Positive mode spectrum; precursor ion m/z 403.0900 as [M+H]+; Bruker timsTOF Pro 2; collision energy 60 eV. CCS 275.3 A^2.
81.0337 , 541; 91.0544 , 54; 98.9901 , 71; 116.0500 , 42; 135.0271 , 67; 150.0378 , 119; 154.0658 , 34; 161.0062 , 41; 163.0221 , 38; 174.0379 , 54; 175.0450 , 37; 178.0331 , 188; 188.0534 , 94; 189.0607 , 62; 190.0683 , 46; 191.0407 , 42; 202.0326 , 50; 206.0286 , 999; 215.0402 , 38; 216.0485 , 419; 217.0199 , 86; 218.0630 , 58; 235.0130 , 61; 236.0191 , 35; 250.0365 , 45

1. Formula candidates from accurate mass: C10H11F5N8O4 (+0.9 ppm), C18H18N4O3S2 (+1.7 ppm), C13H13F3N8O2S (-1.8 ppm), C14H23FO8S2 (+2.2 ppm), C14H24ClFN2O4S2 (-5.7 ppm); 230 CHNOPSFCl formulas within 10 ppm
2. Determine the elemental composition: C18H18N4O3S2
3. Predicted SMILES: Cc1nnsc1C(=O)Nc1sc2c(c1C(=O)NCc1ccco1)CCCC2
